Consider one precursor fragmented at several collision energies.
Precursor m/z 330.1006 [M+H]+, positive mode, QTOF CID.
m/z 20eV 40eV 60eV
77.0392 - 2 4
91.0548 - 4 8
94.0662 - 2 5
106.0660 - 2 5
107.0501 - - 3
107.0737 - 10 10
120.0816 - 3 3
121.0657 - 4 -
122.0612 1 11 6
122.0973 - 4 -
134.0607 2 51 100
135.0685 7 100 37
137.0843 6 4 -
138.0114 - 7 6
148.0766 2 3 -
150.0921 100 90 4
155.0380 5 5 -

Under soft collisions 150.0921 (C9H12NO+) leads; under hard collisions 134.0607 (C8H8NO+) leads.
Q: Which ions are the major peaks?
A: 150.0921 C9H12NO+, 134.0607 C8H8NO+, 122.0612 C7H8NO+, 107.0737 C7H9N+
Q: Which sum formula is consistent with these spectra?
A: C17H16ClN3O2
Q: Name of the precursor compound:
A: N-{[3-(3-chlorophenyl)-1,2,4-oxadiazol-5-yl]methyl}-2-methoxy-5-methylaniline
Q: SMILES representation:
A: Clc1cccc(-c2noc(CNc3cc(C)ccc3OC)n2)c1
